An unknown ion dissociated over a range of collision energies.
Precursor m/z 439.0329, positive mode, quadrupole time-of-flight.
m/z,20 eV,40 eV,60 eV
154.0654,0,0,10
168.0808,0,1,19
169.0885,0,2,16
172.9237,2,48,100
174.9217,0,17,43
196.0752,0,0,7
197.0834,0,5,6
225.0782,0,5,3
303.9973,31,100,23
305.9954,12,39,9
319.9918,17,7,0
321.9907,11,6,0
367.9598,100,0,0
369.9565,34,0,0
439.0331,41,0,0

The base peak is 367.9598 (C14H11BrNO4S+) when the collision energy is low and 172.9237 (C5H2BrO2+) when it is high.
1. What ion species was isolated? [M+H]+
2. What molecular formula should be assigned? C18H19BrN2O4S
3. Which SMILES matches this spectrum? O=C(c1ccc(Br)o1)N1CCCc2cc(S(=O)(=O)N3CCCC3)ccc21
4. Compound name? 1-(5-bromofuran-2-carbonyl)-6-(pyrrolidine-1-sulfonyl)-1,2,3,4-tetrahydroquinoline
